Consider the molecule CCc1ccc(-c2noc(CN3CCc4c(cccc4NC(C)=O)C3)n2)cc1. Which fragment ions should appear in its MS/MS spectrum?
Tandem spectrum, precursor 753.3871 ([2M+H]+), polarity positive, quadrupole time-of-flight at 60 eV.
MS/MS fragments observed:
132.0812 2 C9H10N+
174.0920 7 C11H12NO+
203.1186 100 C12H15N2O+
Ion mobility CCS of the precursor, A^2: 272.8
